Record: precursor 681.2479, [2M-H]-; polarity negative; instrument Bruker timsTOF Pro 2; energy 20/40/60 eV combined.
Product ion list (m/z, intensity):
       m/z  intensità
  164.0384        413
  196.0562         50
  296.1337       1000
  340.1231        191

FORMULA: C16H23NO5S
RDBE: 6
SMILES: Cc1cc(C)c(S(=O)(=O)N(C)C2CCOC2)c(C)c1CC(=O)O
NAME: 2-{2,4,6-trimethyl-3-[methyl(oxolan-3-yl)sulfamoyl]phenyl}acetic acid
